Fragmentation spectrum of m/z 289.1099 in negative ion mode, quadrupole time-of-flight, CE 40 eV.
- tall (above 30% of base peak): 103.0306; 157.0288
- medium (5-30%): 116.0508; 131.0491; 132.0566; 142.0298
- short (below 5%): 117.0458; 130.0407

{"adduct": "[M-H]-", "formula": "C17H14N4O", "smiles": "C#Cc1cccc(NC(=O)CN(C)c2ccc(C#N)nc2)c1", "name": "2-[(6-cyanopyridin-3-yl)(methyl)amino]-N-(3-ethynylphenyl)acetamide"}
